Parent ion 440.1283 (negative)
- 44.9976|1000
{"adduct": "[M+HCOO]-", "formula": "C21H21N3O3S", "name": "N-BENZYL-1-OXO-N-PHENYL-1H,2H,3H,4H,5H-PYRROLO[1,2-A][1,4]DIAZEPINE-8-SULFONAMIDE", "smiles": "O=C1NCCCn2cc(S(=O)(=O)N(Cc3ccccc3)c3ccccc3)cc21", "instrument": "Orbitrap ID-X", "collision_energy": "NCE 60"}
